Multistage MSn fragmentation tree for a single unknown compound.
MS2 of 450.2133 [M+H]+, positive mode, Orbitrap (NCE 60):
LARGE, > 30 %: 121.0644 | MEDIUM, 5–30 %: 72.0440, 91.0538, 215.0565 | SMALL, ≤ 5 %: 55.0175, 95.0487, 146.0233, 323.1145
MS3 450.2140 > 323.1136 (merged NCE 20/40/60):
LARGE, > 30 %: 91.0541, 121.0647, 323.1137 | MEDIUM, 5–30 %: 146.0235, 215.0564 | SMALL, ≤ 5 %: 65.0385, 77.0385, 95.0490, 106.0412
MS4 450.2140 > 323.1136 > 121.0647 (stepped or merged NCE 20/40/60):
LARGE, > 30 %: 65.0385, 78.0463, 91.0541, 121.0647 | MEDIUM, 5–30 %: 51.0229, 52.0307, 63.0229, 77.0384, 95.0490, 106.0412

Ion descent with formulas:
C24H28N5O4+ -(C7H13NO)-> C17H15N4O3+ -(C9H6N4O2)-> C8H9O+
{"formula": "C24H27N5O4", "smiles": "C(C)C(C)NC(=O)CCn1c(=O)c2ccccc2n2c(=O)n(Cc3cccc(OC)c3)nc12"}
